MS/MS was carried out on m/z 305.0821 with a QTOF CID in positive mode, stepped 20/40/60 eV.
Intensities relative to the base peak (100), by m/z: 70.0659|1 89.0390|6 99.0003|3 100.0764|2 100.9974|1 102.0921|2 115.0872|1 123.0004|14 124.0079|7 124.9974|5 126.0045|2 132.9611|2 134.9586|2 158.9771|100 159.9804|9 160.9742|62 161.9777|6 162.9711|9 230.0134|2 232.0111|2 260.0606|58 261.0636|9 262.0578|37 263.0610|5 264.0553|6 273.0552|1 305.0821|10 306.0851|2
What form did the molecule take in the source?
[M+H]+
Elemental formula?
C13H18Cl2N2O2
What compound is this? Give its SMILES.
COCCN(Cc1cc(Cl)ccc1Cl)C(C)C(N)=O
